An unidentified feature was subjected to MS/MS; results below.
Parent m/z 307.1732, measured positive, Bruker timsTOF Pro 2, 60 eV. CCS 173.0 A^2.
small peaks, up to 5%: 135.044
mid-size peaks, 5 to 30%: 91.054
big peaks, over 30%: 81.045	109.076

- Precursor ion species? [M+H]+
- Which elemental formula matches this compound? C16H20F2N4
- Unsaturation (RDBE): 8
- Inferred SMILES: CCn1cc(CNC2CCN(c3c(F)cccc3F)C2)cn1
